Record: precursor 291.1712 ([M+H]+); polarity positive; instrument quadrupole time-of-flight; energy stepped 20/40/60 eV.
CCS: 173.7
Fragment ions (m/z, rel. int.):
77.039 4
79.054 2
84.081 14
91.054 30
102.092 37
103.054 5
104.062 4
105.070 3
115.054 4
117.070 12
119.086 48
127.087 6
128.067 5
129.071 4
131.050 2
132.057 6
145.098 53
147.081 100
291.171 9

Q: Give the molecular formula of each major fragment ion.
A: 147.081 C10H11O+; 145.098 C6H13N2O2+; 119.086 C9H11+
Q: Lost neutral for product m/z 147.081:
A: C6H12N2O2
Q: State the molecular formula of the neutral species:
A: C16H22N2O3
Q: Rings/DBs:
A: 7
Q: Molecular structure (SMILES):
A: Cc1cccc2c1OCCC2NC(=O)N1CCCC1CO
Q: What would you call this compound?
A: (2S)-2-(hydroxymethyl)-N-[(4S)-8-methyl-3,4-dihydro-2H-1-benzopyran-4-yl]pyrrolidine-1-carboxamide
